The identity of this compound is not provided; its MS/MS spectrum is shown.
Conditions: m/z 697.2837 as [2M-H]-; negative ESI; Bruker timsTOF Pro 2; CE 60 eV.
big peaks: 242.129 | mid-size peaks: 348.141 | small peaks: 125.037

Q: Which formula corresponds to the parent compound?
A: C17H23N3O3S
Q: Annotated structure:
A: c1cccc2[nH]c(C(=O)NC3CCN(CCS(C)(=O)=O)CC3)cc12
